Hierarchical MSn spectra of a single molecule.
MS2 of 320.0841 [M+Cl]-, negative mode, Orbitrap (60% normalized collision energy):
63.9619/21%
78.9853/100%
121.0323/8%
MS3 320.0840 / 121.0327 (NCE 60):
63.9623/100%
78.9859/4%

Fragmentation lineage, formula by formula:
C12H19ClN3O3S-, minus C8H10ClN3O gives C4H9O2S-
- Give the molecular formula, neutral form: C12H19N3O3S
- Propose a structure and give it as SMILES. CC(C)S(=O)(=O)CC(=O)Nc1c2c(nn1C)CCC2
